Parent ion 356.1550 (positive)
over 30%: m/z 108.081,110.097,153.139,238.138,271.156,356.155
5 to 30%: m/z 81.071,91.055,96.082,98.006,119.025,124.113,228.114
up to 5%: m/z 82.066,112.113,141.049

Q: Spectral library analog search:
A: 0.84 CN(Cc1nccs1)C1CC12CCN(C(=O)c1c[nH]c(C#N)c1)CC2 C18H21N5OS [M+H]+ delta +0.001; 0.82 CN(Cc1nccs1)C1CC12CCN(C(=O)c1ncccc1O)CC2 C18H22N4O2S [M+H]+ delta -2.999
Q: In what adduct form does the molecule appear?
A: [M+H]+
Q: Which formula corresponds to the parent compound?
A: C18H21N5OS
Q: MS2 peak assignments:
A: 271.156 C15H19N4O+; 153.139 C9H17N2+; 110.097 C7H12N+
Q: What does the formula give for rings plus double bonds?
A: 11
Q: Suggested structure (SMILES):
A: C(#N)c1c[nH]c(C(=O)N2CCC3(CC2)CC3N(C)Cc2nccs2)c1
Q: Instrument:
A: Bruker timsTOF Pro 2
Q: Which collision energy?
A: 20/40/60 eV combined
Q: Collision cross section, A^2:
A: 185.3
